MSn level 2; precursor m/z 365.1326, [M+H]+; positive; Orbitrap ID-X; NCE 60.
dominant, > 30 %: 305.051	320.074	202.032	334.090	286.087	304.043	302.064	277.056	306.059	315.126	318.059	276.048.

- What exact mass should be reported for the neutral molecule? 364.1245
- Parent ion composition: C21H21N2O2S+
- Annotate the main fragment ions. 334.090 C20H16NO2S+; 320.074 C19H14NO2S+; 305.051 C18H11NO2S+; 304.043 C18H10NO2S+; 202.032 C11H8NOS+
- Chemical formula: C21H20N2O2S
- How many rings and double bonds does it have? 13
- What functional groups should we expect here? phenol, primary amine, benzene ring, pyridine, thiophene
- Structure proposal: Cc1cc(O)c(-c2ccc(C(C)CN)cc2)c2c1[nH]c(=O)c1sccc12
